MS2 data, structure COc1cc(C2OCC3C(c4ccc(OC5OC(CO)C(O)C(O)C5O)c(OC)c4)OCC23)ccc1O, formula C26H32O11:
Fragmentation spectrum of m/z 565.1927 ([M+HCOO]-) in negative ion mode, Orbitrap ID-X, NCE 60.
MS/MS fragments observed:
151.039:1.00 136.016:0.37 283.024:0.26
44.998:0.21 342.110:0.14 255.029:0.14
298.047:0.12 357.134:0.03 122.037:0.02
163.039:0.02 137.024:0.02 313.071:0.02
177.054:0.02
